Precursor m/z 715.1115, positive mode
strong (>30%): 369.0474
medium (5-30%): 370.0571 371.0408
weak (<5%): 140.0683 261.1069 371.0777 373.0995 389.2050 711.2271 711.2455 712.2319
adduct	[2M+Na]+
formula	C14H13F3N2O3S
rdbe	8
smiles	C1CC1c1nc(CS(=O)(=O)Cc2ccc(C(F)(F)F)cc2)no1
instrument	Bruker timsTOF Pro 2
collision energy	40 eV
ccs	244.9
